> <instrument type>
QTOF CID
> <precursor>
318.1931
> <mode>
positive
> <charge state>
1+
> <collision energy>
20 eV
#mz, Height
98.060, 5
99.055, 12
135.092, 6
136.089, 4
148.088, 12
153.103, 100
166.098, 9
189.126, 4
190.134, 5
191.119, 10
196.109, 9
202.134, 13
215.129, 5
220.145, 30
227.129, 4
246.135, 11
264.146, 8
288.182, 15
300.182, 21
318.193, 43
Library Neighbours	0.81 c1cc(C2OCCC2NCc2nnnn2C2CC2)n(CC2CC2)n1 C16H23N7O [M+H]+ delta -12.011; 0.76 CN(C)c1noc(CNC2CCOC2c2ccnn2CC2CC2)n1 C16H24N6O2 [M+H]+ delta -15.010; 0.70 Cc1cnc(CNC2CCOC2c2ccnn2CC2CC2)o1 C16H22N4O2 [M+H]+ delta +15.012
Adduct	[M+H]+
Neutral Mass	317.1852
Candidate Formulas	C16H23N5O2 (+2.0 ppm), C13H27ClF3N3 (+4.0 ppm), C11H24ClN9 (+4.7 ppm); 15 CHNOPSFCl formulas within 10 ppm
Formula	C16H23N5O2
Precursor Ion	C16H24N5O2+
Neutral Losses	H2O (water) to 300.182, CH2O (formaldehyde) to 288.182
Rdbe	8
Groups	secondary amine; pyrazole
Smiles	c1(C2OCCC2NCc2nnc(CC)o2)ccnn1CC1CC1
